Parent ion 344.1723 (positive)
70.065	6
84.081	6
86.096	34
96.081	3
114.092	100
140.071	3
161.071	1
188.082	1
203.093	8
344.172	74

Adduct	[M+H]+
Formula	C17H21N5O3
Smiles	CC1CN(C)CC(c2nc(-c3cccc(N4CCNC4=O)c3)no2)O1
Name	1-(3-{5-[(2R,6R)-4,6-dimethylmorpholin-2-yl]-1,2,4-oxadiazol-3-yl}phenyl)imidazolidin-2-one
Instrument	Bruker timsTOF Pro 2
Collision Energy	20/40/60 eV combined
Ccs	177.9
